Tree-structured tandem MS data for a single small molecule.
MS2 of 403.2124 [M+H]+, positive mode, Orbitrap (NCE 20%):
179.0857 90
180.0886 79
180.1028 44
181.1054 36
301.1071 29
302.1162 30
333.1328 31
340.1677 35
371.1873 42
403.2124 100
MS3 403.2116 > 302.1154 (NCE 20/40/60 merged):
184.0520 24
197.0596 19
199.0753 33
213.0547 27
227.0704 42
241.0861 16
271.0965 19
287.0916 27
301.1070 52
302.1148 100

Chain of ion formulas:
C23H31O6+ -(C6H13O)-> C17H18O5+
Empirical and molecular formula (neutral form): C23H30O6. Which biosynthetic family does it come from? Shikimates and Phenylpropanoids / Lignans. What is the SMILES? COc1cc2c(c(O)c1OC)-c1c(cc(OC)c(OC)c1OC)CC(C)C(C)C2. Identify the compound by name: Schisanhenol.
